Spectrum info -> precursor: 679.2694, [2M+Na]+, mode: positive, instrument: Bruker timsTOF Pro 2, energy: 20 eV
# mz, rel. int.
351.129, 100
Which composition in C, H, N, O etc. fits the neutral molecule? C16H19F3N2O2
